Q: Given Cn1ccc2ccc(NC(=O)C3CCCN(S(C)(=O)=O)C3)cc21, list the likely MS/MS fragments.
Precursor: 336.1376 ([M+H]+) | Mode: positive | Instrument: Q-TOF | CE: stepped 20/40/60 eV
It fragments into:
162.0589 (100, C6H12NO2S+), 84.0811 (71, C5H10N+), 147.0922 (64, C9H11N2+), 336.1382 (52, C16H22N3O3S+), 190.0538 (23, C7H12NO3S+), 146.0843 (12, C9H10N2+), 108.0116 (11, C2H6NO2S+), 132.0686 (8, C8H8N2+), 164.0557 (6), 83.0733 (6, C5H9N+), 318.1279 (6, C16H20N3O2S+), 131.0660 (4), 82.0655 (4, C5H8N+), 106.0653 (4), 145.0763 (4, C9H9N2+), 130.0657 (3, C9H8N+)
Ion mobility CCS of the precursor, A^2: 176.1
